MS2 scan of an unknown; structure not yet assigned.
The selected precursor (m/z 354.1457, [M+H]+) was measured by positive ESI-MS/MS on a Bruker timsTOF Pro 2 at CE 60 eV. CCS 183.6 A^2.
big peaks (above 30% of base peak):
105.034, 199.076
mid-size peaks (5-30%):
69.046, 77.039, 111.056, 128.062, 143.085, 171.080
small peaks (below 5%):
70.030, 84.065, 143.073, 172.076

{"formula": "C19H19N3O4", "smiles": "Cc1oc(-c2ccccc2)c(C(=O)N2CCN3C(=O)NC(=O)C3C2)c1C"}
